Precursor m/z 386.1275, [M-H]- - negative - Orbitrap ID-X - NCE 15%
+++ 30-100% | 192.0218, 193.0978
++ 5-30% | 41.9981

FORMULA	C20H22ClN3O3
RDBE	11
GROUPS	lactam; alcohol; urea; benzene ring; aryl chloride
SMILES	O=C(NC1CC(=O)N(c2ccc(Cl)cc2)C1)N(CCO)Cc1ccccc1
